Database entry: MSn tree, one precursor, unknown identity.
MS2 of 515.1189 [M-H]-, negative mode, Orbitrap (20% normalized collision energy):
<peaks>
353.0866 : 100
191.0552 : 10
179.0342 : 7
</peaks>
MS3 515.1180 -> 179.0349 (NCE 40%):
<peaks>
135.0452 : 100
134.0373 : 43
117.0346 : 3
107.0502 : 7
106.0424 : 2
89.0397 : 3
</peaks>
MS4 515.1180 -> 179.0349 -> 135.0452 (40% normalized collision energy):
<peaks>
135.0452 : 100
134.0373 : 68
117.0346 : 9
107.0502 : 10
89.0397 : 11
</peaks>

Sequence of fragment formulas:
C25H23O12- -(C16H16O8)-> C9H7O4- -(CO2)-> C8H7O2-
{"formula": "C25H24O12", "np_class": "Shikimates and Phenylpropanoids / Phenylpropanoids (C6-C3)", "smiles": "O=C(C=Cc1ccc(O)c(O)c1)OC1CC(O)(C(=O)O)CC(OC(=O)C=Cc2ccc(O)c(O)c2)C1O", "name": "Dicaffeoylquinic acid"}
